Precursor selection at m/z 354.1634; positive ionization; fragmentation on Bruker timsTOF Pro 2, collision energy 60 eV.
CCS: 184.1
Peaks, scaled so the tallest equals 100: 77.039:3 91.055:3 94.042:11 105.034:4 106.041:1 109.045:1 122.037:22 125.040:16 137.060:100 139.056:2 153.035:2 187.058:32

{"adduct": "[M+H]+", "formula": "C17H21F2N3O3", "smiles": "COc1ccc(CNc2nnc(CC3CCCC3)o2)cc1OC(F)F"}
